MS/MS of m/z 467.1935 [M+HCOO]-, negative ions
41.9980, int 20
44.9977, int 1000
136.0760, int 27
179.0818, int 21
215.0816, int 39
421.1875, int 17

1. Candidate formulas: C23H26N4O4 (-0.3 ppm), C20H27FN4O5 (-3.0 ppm), C19H35Cl2F3O2 (-3.1 ppm), C15H31Cl2F3N6 (+3.2 ppm); 64 CHNOPSFCl formulas within 5 ppm
2. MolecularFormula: C23H26N4O4
3. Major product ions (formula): 215.0816 C12H11N2O2-
4. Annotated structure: CCOc1ccc(-c2ccc(=O)n(CCNC(=O)Nc3cc(C)ccc3OC)n2)cc1
5. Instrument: Orbitrap ID-X
6. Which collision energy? 20% (normalized)
